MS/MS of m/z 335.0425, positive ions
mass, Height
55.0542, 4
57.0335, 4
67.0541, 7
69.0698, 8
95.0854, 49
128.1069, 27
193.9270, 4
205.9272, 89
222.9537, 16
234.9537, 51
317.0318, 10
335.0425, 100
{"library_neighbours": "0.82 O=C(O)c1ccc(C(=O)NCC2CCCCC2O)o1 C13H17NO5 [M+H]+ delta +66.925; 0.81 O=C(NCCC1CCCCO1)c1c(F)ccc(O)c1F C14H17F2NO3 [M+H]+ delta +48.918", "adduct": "[M+H]+", "neutral_mass": "334.0351", "formula": "C12H19BrN2O2S", "neutral_losses": "H2O (water) to 317.0318", "smiles": "COc1nsc(CNCC(CO)CC2CC2)c1Br", "instrument": "Orbitrap ID-X", "collision_energy": "NCE 20%"}
